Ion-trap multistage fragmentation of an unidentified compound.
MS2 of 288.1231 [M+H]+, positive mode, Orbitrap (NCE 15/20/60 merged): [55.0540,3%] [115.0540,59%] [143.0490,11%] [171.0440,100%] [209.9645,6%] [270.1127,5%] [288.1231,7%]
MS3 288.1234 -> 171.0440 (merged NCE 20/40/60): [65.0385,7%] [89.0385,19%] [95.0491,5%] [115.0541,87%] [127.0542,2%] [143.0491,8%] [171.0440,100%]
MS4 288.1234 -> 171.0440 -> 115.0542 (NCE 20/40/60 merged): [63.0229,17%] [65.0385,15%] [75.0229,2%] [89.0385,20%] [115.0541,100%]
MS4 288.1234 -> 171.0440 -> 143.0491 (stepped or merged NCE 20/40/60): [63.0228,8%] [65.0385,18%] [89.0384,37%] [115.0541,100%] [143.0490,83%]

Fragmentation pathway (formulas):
C16H18NO4+ -(C5H11NO2)-> C11H7O2+ -(C2O2)-> C9H7+
C16H18NO4+ -(C5H11NO2)-> C11H7O2+ -(CO)-> C10H7O+
FORMULA	C16H17NO4
SMILES	N(CCCCC(=O)O)C(=O)c1occc1-c1ccccc1
